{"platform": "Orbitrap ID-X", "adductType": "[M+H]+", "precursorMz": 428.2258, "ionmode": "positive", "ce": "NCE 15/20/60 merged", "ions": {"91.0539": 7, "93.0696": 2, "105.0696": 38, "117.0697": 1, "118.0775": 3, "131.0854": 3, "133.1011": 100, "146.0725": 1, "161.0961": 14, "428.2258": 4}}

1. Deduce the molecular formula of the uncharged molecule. C25H33NO3S
2. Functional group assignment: amide, benzene ring
3. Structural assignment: CC(C)c1ccc(CN(C(=O)c2ccc(C(C)(C)C)cc2)C2CCS(=O)(=O)C2)cc1
